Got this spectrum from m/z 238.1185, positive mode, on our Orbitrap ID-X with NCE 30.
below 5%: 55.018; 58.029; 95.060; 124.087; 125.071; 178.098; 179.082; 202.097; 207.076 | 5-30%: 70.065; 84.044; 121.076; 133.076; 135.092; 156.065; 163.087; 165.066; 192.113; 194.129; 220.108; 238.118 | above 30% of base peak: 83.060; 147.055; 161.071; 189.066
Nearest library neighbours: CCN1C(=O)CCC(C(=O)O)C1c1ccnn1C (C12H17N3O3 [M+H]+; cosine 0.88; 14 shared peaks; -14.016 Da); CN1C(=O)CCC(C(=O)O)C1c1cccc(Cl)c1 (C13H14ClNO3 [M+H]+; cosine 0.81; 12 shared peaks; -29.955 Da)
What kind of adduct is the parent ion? [M+H]+
Anyone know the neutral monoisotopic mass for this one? 237.1113
Formula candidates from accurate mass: C9H17F2N3S (+0.4 ppm), C11H15N3O3 (-0.5 ppm), C6H16ClN7O (+3.1 ppm)
Provide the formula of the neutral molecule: C11H15N3O3
Structural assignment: CN1C(=O)CCC(C(=O)O)C1c1ccnn1C
